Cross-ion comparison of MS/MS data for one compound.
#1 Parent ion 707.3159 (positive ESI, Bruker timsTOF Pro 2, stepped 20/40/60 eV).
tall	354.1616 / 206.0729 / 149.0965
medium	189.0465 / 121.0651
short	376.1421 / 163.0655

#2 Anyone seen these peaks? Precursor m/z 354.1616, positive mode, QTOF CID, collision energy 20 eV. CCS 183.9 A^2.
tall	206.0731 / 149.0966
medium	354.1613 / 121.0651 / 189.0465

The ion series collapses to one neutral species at 353.1543 from 707.3159 as [2M+H]+, 353.1543 from 354.1616 as [M+H]+.
formula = C20H20FN3O2
fragments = from the [2M+H]+ precursor, 354.1616 C20H21FN3O2+; 206.0729 C10H9FN3O+; 149.0965 C10H13O+; 121.0651 C8H9O+
smiles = C(C)Oc1cccc(C(C)NC(=O)c2c[nH]nc2-c2ccccc2F)c1
